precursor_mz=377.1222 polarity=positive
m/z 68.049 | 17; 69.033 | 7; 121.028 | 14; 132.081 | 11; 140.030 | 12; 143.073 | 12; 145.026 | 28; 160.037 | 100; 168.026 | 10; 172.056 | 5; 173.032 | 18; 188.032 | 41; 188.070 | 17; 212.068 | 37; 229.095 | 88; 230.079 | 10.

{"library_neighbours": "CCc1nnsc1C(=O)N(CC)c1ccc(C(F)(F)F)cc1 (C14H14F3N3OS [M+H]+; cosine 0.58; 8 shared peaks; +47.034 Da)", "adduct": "[M+H]+", "neutral_mass": "376.1147", "candidate_formulas": "C10H17ClF4N8O (-0.2 ppm), C18H15F3N4O2 (+0.6 ppm), C14H25N4O2PS2 (-1.9 ppm), C23H20O3S (+4.3 ppm), C15H21F5O3S (+4.7 ppm); 69 CHNOPSFCl formulas within 5 ppm", "formula": "C18H15F3N4O2", "smiles": "C(CCn1nnc2ccccc2c1=O)C(=O)Nc1ccc(C(F)(F)F)cc1", "instrument": "Orbitrap ID-X", "collision_energy": "NCE 60%"}
